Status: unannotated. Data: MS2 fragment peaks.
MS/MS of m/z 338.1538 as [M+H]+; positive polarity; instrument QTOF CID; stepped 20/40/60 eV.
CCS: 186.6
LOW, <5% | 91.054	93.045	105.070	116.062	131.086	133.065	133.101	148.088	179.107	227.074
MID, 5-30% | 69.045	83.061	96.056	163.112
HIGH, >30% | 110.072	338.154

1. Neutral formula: C16H23N3O3S
2. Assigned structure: c1(N(C)S(=O)(=O)c2cc(C(C)C)c(OC)cc2C)cnn(C)c1
3. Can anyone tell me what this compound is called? 4-methoxy-N,2-dimethyl-N-(1-methyl-1H-pyrazol-4-yl)-5-(propan-2-yl)benzene-1-sulfonamide
